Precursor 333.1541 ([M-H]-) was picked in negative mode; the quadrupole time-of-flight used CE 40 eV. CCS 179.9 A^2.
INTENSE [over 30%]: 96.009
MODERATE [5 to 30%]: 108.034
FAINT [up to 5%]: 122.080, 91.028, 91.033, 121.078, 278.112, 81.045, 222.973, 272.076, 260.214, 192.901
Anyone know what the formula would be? C14H21F3N4O2
Going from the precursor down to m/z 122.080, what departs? C9H10FN3O2
Structure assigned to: N-[(3-ethyl-1,2-oxazol-5-yl)methyl]-3-methyl-4-(2,2,2-trifluoroethyl)piperazine-1-carboxamide
Give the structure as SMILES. CCc1cc(CNC(=O)N2CCN(CC(F)(F)F)C(C)C2)on1
